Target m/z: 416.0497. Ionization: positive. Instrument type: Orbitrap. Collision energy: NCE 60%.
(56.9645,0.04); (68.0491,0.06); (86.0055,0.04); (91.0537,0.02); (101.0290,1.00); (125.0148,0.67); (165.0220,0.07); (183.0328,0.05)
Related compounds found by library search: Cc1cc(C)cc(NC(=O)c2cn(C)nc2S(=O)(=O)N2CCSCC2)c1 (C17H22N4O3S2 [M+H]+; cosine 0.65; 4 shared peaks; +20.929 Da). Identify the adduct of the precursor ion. [M+H]+. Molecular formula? C16H18ClN3O4S2. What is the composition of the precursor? C16H19ClN3O4S2+. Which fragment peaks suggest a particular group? 125.0148 = chlorobenzyl; 91.0537 = benzyl/tropylium. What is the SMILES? COC(=O)c1cn(Cc2ccc(Cl)cc2)nc1S(=O)(=O)N1CCSCC1.
